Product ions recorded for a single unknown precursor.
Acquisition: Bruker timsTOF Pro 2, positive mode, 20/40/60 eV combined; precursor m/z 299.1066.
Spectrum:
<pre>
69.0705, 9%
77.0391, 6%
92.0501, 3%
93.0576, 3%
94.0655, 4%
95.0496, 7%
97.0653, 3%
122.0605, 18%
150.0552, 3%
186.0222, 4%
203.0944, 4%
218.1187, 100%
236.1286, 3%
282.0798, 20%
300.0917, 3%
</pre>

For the [M+H]+ case the neutral comes to 299.1066 - 1.0073 = 298.0993 Da.
At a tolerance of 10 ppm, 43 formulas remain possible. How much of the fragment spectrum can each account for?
C10H19FN2O5S -1.8 ppm, 67%
C13H18N2O4S +2.0 ppm, 98%
C10H16F2N2O6 +5.6 ppm, 77%
C11H21ClFN2O2P -6.7 ppm, 75%
C12H21Cl2FN2O -7.3 ppm, 63%
Record: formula C13H18N2O4S; mass accuracy +2.0 ppm; RDBE 6; chosen by fragment support.
Main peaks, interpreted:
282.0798 C13H16NO4S+, loss of ammonia (H3N)
218.1187 C13H16NO2+, loss of H3NO2S
122.0605 C7H8NO+, loss of C6H11NO3S
95.0496 C6H7O+, loss of C7H12N2O3S
69.0705 C5H9+, loss of C8H10N2O4S
In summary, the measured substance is COc1ccc(S(N)(=O)=O)cc1NC(=O)C1CCCC1, of composition C13H18N2O4S.
